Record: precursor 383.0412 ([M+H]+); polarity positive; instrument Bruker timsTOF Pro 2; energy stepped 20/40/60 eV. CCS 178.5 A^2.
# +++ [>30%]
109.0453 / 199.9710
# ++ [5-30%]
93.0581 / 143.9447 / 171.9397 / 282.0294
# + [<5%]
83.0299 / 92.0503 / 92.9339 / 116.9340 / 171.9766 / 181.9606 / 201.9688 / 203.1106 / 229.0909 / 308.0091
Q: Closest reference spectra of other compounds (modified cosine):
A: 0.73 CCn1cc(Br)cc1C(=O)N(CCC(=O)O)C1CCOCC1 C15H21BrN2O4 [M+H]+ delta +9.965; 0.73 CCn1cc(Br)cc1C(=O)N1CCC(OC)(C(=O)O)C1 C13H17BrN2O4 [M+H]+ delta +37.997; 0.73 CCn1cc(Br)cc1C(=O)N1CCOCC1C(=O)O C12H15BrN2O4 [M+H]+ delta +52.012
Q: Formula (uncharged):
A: C16H16BrFN2O3
Q: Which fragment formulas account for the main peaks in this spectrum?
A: 308.0091 C14H12BrFNO+, 199.9710 C7H7BrNO+, 171.9397 C5H3BrNO+, 143.9447 C4H3BrN+, 109.0453 C7H6F+
Q: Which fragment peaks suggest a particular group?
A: 109.0453 = fluorobenzyl
Q: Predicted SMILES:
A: CCn1cc(Br)cc1C(=O)N(CC(=O)O)Cc1ccc(F)cc1
